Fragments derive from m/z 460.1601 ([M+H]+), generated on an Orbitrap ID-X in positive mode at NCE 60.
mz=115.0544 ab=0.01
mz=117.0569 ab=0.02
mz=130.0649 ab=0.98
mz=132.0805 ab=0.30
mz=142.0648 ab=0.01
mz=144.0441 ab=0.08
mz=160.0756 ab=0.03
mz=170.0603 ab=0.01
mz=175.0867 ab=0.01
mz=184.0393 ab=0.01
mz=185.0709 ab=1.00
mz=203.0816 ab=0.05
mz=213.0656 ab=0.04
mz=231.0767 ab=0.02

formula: C24H21N5O5
fragments: 203.0816 C11H11N2O2+, 185.0709 C11H9N2O+, 144.0441 C9H6NO+, 132.0805 C9H10N+, 130.0649 C9H8N+
rdbe: 17
smiles: CC1(c2cccc(CNC(=O)CN3C(=O)Cn4c(cc5ccccc54)C3=O)c2)NC(=O)NC1=O
